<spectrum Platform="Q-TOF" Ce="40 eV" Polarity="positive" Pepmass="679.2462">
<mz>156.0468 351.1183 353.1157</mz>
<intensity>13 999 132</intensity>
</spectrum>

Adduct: [2M+Na]+
Formula: C15H24N2O2S2
Smiles: N(C(=O)NCC1(O)CCSC1)C(CC(C)C)c1cccs1
Name: 3-[(3-hydroxythiolan-3-yl)methyl]-1-[3-methyl-1-(thiophen-2-yl)butyl]urea
